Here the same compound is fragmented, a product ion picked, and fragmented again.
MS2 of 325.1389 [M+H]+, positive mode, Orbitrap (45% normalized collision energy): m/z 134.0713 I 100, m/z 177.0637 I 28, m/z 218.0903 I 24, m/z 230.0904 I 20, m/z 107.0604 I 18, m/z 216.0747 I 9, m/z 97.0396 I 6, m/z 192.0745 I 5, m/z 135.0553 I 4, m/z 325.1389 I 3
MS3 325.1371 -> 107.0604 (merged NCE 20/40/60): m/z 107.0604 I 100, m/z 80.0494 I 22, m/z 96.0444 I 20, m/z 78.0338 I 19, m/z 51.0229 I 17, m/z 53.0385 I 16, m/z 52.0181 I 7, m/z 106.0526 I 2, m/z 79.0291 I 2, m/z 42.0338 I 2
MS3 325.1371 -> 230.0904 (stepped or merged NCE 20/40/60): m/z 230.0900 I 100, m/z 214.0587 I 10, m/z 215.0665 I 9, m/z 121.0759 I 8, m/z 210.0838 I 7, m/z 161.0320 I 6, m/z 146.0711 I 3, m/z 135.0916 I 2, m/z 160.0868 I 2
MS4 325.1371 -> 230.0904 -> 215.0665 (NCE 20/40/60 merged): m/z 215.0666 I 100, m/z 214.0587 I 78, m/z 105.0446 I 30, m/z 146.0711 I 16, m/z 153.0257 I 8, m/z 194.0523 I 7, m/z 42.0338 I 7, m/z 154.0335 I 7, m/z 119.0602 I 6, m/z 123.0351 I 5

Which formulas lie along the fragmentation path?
C14H16F3N6+ -(C8H9F3N4)-> C6H7N2+
C14H16F3N6+ -(C4H5N3)-> C10H11F3N3+ -(CH3)-> C9H8F3N3+
1. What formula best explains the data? C14H15F3N6
2. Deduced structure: Cc1nc(N(C)C2CN(c3cnccn3)C2)cc(C(F)(F)F)n1
